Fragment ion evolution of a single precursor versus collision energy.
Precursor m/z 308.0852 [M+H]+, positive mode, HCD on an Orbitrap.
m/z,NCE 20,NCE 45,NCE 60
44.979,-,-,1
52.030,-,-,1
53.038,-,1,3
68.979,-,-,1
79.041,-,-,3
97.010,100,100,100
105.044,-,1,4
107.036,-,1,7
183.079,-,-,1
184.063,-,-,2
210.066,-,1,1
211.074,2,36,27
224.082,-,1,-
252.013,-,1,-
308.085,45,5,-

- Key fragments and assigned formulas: 211.074 C12H9N3O+; 97.010 C5H5S+
- Top-ranked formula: C17H13N3OS
- What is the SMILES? c1cncc(-c2nc3cc(NCc4cccs4)ccc3o2)c1
- So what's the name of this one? 2-(pyridin-3-yl)-N-(thiophen-2-ylmethyl)-1,3-benzoxazol-5-amine
